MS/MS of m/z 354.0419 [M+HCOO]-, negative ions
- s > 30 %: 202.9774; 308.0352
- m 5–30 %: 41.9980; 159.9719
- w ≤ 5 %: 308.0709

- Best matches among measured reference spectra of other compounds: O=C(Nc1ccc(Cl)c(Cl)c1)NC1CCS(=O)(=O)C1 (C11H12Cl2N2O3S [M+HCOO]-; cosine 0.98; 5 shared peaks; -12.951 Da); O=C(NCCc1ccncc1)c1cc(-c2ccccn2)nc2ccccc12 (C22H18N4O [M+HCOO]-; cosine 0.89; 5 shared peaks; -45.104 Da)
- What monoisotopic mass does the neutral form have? 309.0436
- what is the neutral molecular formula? C14H13Cl2N3O
- Molecular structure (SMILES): O=C(NCCc1ccncc1)Nc1ccc(Cl)c(Cl)c1
- MS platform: Orbitrap ID-X
- Collision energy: 15% (normalized)
